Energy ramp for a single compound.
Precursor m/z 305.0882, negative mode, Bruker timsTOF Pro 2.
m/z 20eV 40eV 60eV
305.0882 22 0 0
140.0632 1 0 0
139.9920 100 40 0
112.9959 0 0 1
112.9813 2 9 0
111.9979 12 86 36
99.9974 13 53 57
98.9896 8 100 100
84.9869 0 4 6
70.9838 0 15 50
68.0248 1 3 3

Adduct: [M-H]-
Fragments: 139.9920 C4H2N3OS-; 111.9979 C3H2N3S-; 99.9974 C2H2N3S-
Formula: C14H15FN4OS
Smiles: O=C(CSc1nnc[nH]1)N(Cc1ccccc1F)C1CC1
